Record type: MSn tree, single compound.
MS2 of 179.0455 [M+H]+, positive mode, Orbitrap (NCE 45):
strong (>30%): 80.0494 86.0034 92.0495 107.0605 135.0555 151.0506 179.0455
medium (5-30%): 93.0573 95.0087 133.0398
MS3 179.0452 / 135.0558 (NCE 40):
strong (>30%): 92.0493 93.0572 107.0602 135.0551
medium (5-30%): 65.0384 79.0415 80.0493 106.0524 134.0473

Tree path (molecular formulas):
C8H7N2O3+, minus CO2 gives C7H7N2O+
Molecular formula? C8H6N2O3. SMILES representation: O=C(O)c1ccc2[nH]c(=O)[nH]c2c1.
